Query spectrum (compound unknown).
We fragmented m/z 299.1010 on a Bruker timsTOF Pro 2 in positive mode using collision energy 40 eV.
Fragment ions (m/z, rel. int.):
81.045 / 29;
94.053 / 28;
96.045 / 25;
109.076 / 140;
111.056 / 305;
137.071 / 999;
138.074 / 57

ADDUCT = [M+H]+
FORMULA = C14H13F3N2O2
GROUPS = benzene ring, trifluoromethyl
SMILES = C(F)(F)(F)c1ccc(OCCn2ncc(C)cc2=O)cc1
